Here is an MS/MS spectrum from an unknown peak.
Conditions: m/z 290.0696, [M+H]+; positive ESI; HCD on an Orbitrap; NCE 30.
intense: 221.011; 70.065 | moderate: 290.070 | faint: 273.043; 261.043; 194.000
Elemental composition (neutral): C14H12ClN3O2. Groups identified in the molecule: secondary amine; benzene ring; pyrrolidine; furan; pyrimidine; aryl chloride. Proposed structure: O=c1nc(C2CCCN2)[nH]c2c1oc1ccc(Cl)cc12. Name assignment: 8-chloro-2-[(2S)-pyrrolidin-2-yl]-[1]benzofuro[3,2-d]pyrimidin-4-ol.
